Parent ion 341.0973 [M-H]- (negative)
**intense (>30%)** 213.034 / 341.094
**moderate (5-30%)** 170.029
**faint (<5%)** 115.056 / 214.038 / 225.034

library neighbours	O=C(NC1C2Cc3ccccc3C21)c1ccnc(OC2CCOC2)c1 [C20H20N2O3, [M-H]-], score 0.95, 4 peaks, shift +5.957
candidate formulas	C10H17ClF6N4 (-0.1 ppm), C8H14ClF3N10 (+0.7 ppm), C18H18N2O3S (+2.2 ppm), C13H18F4N2O2S (+6.0 ppm), C13H22ClF2N2O2P (-8.7 ppm); 88 CHNOPSFCl formulas within 10 ppm
formula	C18H18N2O3S
smiles	C12c3ccccc3CC1C2NC(=O)c1cc(C)ccc1S(N)(=O)=O
instrument	Bruker timsTOF Pro 2
collision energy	20 eV
ccs	194.2
